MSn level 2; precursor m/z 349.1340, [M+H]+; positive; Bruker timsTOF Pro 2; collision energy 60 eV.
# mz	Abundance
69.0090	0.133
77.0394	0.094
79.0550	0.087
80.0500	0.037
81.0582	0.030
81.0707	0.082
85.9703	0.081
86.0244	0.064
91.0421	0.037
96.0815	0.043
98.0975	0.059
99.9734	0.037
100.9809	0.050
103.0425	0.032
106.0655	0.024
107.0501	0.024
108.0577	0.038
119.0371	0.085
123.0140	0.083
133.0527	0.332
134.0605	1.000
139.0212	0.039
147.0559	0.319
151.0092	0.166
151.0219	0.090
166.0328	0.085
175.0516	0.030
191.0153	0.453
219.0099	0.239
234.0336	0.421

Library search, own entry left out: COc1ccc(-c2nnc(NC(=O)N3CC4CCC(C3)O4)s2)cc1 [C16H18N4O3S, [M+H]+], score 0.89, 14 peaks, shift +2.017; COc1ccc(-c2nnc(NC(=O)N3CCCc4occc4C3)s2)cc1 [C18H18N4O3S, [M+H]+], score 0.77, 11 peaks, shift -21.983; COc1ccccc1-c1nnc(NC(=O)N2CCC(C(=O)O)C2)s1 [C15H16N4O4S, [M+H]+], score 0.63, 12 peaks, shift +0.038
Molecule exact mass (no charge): 348.1256
What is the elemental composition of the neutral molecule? C16H20N4O3S
Can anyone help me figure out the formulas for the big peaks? 234.0336 C10H8N3O2S+; 151.0092 C5H3N4S+; 69.0090 C2HN2O+
Putative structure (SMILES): COc1ccc(-c2nnc(NC(=O)N3CC(O)C(C)(C)C3)s2)cc1
State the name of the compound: 4-hydroxy-N-[5-(4-methoxyphenyl)-1,3,4-thiadiazol-2-yl]-3,3-dimethylpyrrolidine-1-carboxamide
